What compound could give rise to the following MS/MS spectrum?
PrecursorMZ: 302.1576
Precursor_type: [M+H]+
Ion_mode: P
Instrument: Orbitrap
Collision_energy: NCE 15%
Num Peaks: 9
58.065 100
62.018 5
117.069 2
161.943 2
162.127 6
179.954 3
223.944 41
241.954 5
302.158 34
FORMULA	C18H23NOS
GROUPS	methoxy, tertiary amine, thioether, benzene ring
SMILES	COc1ccccc1SC(CCN(C)C)c1ccccc1
